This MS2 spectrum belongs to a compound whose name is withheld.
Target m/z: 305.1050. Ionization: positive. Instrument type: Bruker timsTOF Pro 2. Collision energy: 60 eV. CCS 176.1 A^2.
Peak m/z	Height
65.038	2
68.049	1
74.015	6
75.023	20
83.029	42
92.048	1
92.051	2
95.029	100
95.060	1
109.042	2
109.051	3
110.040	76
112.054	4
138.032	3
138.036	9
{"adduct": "[M+H]+", "formula": "C14H13FN4O3", "smiles": "O=C(NCc1nc(C2CC2)no1)C(=O)Nc1cccc(F)c1", "name": "N-[(3-cyclopropyl-1,2,4-oxadiazol-5-yl)methyl]-N'-(3-fluorophenyl)ethanediamide"}
